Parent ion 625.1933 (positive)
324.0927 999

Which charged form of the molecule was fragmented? [2M+Na]+. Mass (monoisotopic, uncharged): 301.1027. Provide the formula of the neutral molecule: C16H13F2N3O. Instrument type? Bruker timsTOF Pro 2. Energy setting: 40 eV. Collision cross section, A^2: 227.0.
